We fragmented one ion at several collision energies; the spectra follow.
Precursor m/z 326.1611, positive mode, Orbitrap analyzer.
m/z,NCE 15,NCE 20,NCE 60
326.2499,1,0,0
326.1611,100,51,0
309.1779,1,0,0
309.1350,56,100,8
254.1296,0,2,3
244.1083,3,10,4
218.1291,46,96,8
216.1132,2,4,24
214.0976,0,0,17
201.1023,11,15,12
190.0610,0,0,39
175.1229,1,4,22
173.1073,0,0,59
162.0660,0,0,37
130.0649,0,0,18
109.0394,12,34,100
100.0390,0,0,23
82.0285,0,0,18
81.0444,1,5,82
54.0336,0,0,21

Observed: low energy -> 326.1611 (C17H20N5O2+) base peak; high energy -> 109.0394 (C5H5N2O+) base peak.
- What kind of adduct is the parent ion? [M+H]+
- Which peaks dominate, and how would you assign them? 309.1350 C17H17N4O2+, 244.1083 C13H14N3O2+, 218.1291 C12H16N3O+, 216.1132 C12H14N3O+, 214.0976 C12H12N3O+, 201.1023 C12H13N2O+, 190.0610 C9H8N3O2+, 175.1229 C11H15N2+
- Formula: C17H19N5O2
- Inferred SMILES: NC(=O)c1ccc(N2CCCCC2)c(NC(=O)c2ccnnc2)c1
